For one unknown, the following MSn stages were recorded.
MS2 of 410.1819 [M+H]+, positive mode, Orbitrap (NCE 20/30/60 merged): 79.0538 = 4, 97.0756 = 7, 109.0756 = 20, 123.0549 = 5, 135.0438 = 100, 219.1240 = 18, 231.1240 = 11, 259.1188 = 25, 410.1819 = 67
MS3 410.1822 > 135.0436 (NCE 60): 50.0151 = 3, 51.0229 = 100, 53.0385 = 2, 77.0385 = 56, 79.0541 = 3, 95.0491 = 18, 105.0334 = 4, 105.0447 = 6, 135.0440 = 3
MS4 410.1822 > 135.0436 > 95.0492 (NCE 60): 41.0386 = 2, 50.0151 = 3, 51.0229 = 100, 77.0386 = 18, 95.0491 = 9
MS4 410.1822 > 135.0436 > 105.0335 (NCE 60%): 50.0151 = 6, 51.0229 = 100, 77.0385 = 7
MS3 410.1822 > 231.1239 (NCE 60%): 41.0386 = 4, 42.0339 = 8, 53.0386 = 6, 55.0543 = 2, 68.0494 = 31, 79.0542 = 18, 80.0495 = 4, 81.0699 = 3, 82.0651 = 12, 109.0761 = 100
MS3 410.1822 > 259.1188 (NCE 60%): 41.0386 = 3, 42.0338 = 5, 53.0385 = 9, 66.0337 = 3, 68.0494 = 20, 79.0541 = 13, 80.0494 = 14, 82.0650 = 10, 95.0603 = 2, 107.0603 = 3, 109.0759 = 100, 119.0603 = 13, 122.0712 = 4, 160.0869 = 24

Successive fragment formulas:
C21H24N5O4+ -(C13H17N5O2)-> C8H7O2+ -(C2O)-> C6H7O+
C21H24N5O4+ -(C13H17N5O2)-> C8H7O2+ -(CH2O)-> C7H5O+
C21H24N5O4+ -(C9H9NO3)-> C12H15N4O+
C21H24N5O4+ -(C8H9NO2)-> C13H15N4O2+
Formula	C21H23N5O4
Smiles	Cc1cc(C)n(-c2nc(C)c(C)c(=O)n2CC(=O)NCc2ccc3c(c2)OCO3)n1
